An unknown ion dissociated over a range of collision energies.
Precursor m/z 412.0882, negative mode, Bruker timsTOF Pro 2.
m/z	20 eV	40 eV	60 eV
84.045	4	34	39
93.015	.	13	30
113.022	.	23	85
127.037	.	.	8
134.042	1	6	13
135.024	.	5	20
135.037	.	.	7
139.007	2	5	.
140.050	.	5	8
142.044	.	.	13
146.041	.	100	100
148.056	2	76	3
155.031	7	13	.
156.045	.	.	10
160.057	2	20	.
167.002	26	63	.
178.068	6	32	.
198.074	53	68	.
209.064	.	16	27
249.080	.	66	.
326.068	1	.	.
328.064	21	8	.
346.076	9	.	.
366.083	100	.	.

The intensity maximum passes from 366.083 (C17H15ClF2N3O2-) at low energy to 146.041 (C9H5FN-) at high energy.
1. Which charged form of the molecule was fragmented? [M+HCOO]-
2. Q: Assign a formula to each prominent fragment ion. 366.083 C17H15ClF2N3O2-, 328.064 C17H12ClFN3O-, 198.074 C10H10F2NO-, 178.068 C10H9FNO-, 167.002 C7H4ClN2O-, 160.057 C10H7FN-, 156.045 C10H6NO-, 155.031 C8H5F2O-
3. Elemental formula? C17H16ClF2N3O2
4. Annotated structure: N(Cc1ccc(Cl)cn1)C(=O)N1CCOC(c2ccc(F)cc2F)C1
